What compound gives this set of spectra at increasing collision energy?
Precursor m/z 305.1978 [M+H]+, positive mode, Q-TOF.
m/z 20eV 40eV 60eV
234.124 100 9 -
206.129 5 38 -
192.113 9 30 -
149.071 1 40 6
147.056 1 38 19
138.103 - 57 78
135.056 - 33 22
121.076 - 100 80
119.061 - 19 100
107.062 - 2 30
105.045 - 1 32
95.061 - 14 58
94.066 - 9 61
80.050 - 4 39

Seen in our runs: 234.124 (C12H16N3O2+) tops the low-energy scan, 119.061 (C7H7N2+) tops the high-energy scan.
FRAGMENTS	234.124 C12H16N3O2+; 206.129 C11H16N3O+; 192.113 C10H14N3O+; 149.071 C8H9N2O+; 147.056 C8H7N2O+; 138.103 C7H12N3+; 135.056 C7H7N2O+; 121.076 C7H9N2+
FORMULA	C16H24N4O2
SMILES	C=C(C)CNC(=O)C1CCC(=O)N(CC)C1c1cnn(C)c1
